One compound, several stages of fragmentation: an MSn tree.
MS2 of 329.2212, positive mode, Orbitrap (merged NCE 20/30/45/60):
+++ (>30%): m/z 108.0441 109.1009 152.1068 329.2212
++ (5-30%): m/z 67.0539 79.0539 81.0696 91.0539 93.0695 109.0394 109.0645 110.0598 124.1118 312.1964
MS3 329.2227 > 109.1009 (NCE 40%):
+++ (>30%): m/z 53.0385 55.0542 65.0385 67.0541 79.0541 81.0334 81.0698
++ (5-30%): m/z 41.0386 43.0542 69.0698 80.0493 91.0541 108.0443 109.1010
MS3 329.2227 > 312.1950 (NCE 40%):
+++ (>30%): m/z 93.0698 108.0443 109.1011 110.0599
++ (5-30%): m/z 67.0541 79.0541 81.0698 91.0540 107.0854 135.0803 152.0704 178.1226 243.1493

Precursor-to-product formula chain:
C20H29N2O2+ -(C12H16N2O2)-> C8H13+
C20H29N2O2+ -(H3N)-> C20H26NO2+
{"adduct": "[M+H]+", "formula": "C20H28N2O2", "smiles": "O=C(CC1CC2CCC(C1)N2)Nc1ccc(OC2CCCC2)cc1"}
